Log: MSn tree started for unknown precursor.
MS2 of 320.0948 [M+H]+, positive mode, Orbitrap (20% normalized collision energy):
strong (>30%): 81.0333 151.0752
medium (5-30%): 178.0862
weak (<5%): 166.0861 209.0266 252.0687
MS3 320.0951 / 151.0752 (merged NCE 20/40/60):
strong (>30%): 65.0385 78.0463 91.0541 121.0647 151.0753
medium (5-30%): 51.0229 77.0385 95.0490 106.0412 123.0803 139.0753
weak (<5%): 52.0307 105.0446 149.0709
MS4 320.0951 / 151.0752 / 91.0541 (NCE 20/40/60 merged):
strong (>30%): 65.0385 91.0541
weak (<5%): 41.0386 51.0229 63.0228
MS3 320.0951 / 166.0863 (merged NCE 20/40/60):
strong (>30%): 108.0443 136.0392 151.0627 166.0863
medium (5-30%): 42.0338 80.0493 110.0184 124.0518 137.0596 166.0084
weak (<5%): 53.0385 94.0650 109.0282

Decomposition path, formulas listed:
C16H18NO4S+, minus C7H7NO2S gives C9H11O2+, minus C2H4O2 gives C7H7+
C16H18NO4S+, minus C7H6O2S gives C9H12NO2+
FORMULA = C16H17NO4S
SMILES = COc1ccc(OC)c(C2SCC(=O)N2Cc2ccco2)c1
NAME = 2-(2,5-dimethoxyphenyl)-3-(2-furylmethyl)-1,3-thiazolidin-4-one
